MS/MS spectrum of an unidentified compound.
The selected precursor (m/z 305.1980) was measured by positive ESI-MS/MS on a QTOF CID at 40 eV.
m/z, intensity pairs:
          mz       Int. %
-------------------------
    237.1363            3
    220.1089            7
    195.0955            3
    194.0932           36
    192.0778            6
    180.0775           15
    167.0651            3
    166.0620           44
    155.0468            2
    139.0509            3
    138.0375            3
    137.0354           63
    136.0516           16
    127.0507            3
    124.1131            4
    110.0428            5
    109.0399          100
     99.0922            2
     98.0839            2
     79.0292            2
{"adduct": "[M+H]+", "formula": "C16H24N4O2", "smiles": "COc1cncc(C(=O)N2CCCN(CC3CCC3)CC2)n1"}
